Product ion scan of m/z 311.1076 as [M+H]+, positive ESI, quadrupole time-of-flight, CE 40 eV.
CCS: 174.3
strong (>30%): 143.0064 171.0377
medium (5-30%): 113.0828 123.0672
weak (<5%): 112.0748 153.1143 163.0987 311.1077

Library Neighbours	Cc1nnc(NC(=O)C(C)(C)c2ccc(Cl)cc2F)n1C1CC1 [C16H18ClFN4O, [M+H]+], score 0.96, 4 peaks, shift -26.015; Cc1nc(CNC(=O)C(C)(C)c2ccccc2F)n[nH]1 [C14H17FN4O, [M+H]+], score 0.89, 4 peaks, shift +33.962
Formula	C14H16ClFN4O
Fragments	171.0377 C9H9ClF+; 113.0828 C4H9N4+
Smiles	Cc1nc(NC(=O)C(C)(C)c2ccc(Cl)cc2F)nn1C
